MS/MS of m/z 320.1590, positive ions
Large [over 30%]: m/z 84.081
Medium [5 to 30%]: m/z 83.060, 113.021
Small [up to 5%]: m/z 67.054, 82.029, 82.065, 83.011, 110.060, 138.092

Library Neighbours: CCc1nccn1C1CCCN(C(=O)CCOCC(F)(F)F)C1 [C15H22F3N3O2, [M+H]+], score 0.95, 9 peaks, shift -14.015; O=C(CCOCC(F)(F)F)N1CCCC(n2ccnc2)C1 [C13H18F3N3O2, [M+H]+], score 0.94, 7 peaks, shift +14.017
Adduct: [M+H]+
Neutral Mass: 319.1508
Formula: C14H20F3N3O2
Fragments: 113.021 C3H4F3O+, 84.081 C5H10N+, 83.060 C4H7N2+, 83.011 C2H2F3+, 82.065 C5H8N+
Diagnostic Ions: 84.081 = tetrahydropyridinium (piperidine type)
Smiles: Cc1nccn1C1CCCN(C(=O)CCOCC(F)(F)F)C1
Instrument: Bruker timsTOF Pro 2
Collision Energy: 60 eV
Ccs: 164.5
